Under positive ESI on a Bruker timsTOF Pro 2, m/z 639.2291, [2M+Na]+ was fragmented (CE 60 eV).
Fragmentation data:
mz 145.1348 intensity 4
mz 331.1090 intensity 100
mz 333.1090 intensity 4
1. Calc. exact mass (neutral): 308.1195
2. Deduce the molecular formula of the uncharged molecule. C15H20N2O3S
3. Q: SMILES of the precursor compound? CC(C)CC(CO)NS(=O)(=O)c1cccc2cccnc12
